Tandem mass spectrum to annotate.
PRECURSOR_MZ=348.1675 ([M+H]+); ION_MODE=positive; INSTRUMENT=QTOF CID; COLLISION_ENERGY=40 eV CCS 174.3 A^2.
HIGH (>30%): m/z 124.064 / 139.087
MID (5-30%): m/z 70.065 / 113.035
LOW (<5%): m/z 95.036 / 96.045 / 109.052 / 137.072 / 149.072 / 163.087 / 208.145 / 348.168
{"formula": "C16H21N5O4", "smiles": "CN(C)c1ncccc1OC1CCN(C(=O)CN2CC(=O)NC2=O)C1", "name": "1-[2-(3-{[2-(dimethylamino)pyridin-3-yl]oxy}pyrrolidin-1-yl)-2-oxoethyl]imidazolidine-2,4-dione"}
